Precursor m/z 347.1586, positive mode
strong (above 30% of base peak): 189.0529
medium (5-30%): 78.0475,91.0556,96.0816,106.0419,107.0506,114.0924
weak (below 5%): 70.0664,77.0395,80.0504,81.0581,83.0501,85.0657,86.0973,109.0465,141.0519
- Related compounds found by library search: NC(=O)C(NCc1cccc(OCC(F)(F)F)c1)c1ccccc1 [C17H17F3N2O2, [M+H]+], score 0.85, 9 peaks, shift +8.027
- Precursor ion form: [M+H]+
- Candidate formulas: C19H23FN2OS (-0.5 ppm), C16H21F3N2O3 (+2.6 ppm), C14H23F5N2S (+3.2 ppm); 67 CHNOPSFCl formulas within 10 ppm
- Give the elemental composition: C16H21F3N2O3
- Give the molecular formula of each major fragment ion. 189.0529 C9H8F3O+, 114.0924 C6H12NO+, 96.0816 C6H10N+
- Connectivity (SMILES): CC1OCCC1NCC(=O)NCc1cccc(OCC(F)(F)F)c1
- Which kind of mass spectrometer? Bruker timsTOF Pro 2
- Which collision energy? 60 eV
- CCS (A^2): 181.2
